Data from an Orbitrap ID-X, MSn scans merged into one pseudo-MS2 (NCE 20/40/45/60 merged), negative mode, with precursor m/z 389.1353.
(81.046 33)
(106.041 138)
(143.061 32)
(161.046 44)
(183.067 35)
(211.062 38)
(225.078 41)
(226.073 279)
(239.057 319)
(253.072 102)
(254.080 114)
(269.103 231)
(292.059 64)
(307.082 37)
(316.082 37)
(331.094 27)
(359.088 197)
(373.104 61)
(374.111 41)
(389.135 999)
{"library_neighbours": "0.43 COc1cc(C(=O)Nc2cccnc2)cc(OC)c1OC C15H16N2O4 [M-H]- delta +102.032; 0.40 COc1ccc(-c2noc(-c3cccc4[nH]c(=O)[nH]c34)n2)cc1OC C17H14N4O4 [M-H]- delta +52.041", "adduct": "[M-H]-", "candidate_formulas": "C14H19N10O2P (-1.1 ppm), C16H26ClF3O5 (+1.3 ppm), C20H23FN2O3S (+3.2 ppm), C20H18N6O3 (-3.7 ppm), C16H29ClF2O4S (-4.5 ppm); 69 CHNOPSFCl formulas within 5 ppm", "formula": "C20H18N6O3", "precursor_ion": "C20H17N6O3-", "fragments": "374.111 C19H14N6O3-, 373.104 C19H13N6O3-, 359.088 C18H11N6O3-, 269.103 C14H13N4O2-, 253.072 C13H9N4O2-, 225.078 C12H9N4O-, 106.041 C5H4N3-", "smiles": "COc1ccc(-c2cc3nccn3c(Nc3ncccc3C(N)=O)n2)cc1OC", "name": "BAY 61-3606"}
